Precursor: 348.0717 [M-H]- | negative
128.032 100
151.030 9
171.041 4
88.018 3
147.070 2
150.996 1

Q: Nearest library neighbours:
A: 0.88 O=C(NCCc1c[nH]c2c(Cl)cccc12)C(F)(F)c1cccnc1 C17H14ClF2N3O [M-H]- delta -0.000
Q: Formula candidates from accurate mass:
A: C17H14ClF2N3O (-1.1 ppm), C8H18F2N5O4PS (+1.3 ppm), C21H8FN5 (+7.5 ppm), C11H16ClF4N3O3 (-7.6 ppm); 99 CHNOPSFCl formulas within 10 ppm
Q: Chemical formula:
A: C17H14ClF2N3O
Q: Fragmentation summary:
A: 128.032 C6H4F2N-
Q: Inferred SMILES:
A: O=C(NCCc1c[nH]c2ccc(Cl)cc12)C(F)(F)c1cccnc1
Q: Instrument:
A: Bruker timsTOF Pro 2
Q: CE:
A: 40 eV
Q: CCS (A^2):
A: 197.6
